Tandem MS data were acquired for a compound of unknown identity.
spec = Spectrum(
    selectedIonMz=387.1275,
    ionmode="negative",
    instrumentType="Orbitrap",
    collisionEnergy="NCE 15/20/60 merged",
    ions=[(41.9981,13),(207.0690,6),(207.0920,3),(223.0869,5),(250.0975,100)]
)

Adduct [M-H]- -> M = 387.1275 + 1.0073 = 388.1348 Da
Formula: C22H17FN4O2, +3.1 ppm, RDBE 16 (one of 62 candidates at 5 ppm).
Given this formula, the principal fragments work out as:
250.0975 C15H12N3O-, loss of C7H4FNO
223.0869 C14H11N2O-, loss of C8H5FN2O
207.0920 C14H11N2-, loss of C8H5FN2O2
207.0690 C9H8FN4O-, loss of C13H8O
41.9981 CNO-, loss of C21H16FN3O; cyanate
Possible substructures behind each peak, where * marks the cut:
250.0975 *NC1N=C(c2ccccc2)c2ccccc2NC1=O
223.0869 *N=C(c1ccccc1)c1ccccc1NC(*)=O
Our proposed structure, Fc1ccccc1NC(=O)NC1N=C(c2ccccc2)c2ccccc2NC1=O, matches the formula C22H17FN4O2.
